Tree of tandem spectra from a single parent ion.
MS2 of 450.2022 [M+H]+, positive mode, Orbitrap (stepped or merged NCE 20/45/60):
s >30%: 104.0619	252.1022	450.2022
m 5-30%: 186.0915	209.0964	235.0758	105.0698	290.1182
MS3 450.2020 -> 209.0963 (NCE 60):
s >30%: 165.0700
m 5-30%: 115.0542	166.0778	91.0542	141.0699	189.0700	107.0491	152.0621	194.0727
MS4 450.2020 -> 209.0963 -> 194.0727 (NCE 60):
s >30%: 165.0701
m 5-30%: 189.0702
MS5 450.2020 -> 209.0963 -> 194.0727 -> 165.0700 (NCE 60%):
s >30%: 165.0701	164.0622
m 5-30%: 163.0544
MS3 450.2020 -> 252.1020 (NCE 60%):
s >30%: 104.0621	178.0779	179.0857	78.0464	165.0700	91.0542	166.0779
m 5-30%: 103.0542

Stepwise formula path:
C25H28N3O5+ -(C10H15N3O4)-> C15H13O+ -(CH3)-> C14H10O+ -(CHO)-> C13H9+
C25H28N3O5+ -(C9H14N2O3)-> C16H14NO2+
Formula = C25H27N3O5
Smiles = O=C1CCC(N2Cc3c(OCc4ccc(CN5CCOCC5)cc4)cccc3C2=O)C(=O)N1
Name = Iberdomide
